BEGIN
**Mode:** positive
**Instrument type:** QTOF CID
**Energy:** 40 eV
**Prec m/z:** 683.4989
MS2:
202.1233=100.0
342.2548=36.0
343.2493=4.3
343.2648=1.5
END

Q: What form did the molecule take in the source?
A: [2M+H]+
Q: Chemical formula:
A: C21H31N3O
Q: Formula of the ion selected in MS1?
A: C42H63N6O2+
Q: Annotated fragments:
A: 342.2548 C21H32N3O+, 202.1233 C13H16NO+
Q: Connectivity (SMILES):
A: C(=O)(c1ccc(N2CCCCCC2)cc1)N(C1CCNCC1)C1CC1
Q: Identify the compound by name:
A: 4-(azepan-1-yl)-N-cyclopropyl-N-(piperidin-4-yl)benzamide
